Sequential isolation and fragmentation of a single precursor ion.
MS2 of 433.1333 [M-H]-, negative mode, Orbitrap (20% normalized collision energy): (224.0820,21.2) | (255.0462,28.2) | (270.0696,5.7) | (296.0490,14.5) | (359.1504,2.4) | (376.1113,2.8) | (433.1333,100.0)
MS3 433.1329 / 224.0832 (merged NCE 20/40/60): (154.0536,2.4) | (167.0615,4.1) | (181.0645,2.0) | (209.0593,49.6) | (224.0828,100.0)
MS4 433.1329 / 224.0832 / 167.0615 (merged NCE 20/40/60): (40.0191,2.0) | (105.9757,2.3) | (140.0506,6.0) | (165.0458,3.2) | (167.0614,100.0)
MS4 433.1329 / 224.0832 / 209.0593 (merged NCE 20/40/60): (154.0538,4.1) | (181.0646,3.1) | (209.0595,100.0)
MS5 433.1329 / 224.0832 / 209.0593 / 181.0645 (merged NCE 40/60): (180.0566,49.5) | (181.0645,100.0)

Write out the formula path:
C23H21N4O3S-, minus C10H11NO2S gives C13H10N3O-, minus C2H3NO gives C11H7N2-
C23H21N4O3S-, minus C10H11NO2S gives C13H10N3O-, minus CH3 gives C12H7N3O-, minus CO gives C11H7N3-
FORMULA: C23H22N4O3S
SMILES: COc1ccccc1CNC(=O)CSc1nc2c(-c3ccccc3)c[nH]c2c(=O)n1C
